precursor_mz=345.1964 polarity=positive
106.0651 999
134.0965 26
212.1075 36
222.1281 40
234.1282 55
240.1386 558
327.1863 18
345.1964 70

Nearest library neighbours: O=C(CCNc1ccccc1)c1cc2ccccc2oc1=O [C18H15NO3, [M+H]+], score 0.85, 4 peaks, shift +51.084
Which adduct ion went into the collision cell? [M+H]+
Formula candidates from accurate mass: C23H24N2O (+0.8 ppm), C13H30F2N4S2 (+3.3 ppm), C14H30ClFN2O4 (+3.8 ppm), C13H25FN8S (-4.6 ppm), C11H28N4O8 (-4.6 ppm); 19 CHNOPSFCl formulas within 5 ppm
Elemental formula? C23H24N2O
Top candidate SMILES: CC(CCc1ccccn1)(CCc1ccccn1)C(=O)c1ccccc1
Instrument: Orbitrap ID-X
CE: NCE 30%
